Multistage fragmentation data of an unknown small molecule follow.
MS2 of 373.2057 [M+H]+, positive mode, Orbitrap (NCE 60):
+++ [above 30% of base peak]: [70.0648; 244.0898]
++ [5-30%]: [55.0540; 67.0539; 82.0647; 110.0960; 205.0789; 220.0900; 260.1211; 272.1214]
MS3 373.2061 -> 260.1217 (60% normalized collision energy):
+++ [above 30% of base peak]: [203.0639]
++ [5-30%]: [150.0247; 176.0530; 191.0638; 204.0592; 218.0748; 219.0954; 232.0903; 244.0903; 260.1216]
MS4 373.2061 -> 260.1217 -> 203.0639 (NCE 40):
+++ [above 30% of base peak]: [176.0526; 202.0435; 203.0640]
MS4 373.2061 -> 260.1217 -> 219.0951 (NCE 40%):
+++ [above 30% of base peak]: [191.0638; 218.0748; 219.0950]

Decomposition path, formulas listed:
C20H29N4OS+ -(C6H11NO)-> C14H18N3S+ -(C3H7N)-> C11H11N2S+
C20H29N4OS+ -(C6H11NO)-> C14H18N3S+ -(C2H3N)-> C12H15N2S+
- What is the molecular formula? C20H28N4OS
- Can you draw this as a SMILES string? c12nc(C)nc(NC3CCN(C4CCOCC4)C3)c1c1c(s2)CCCC1
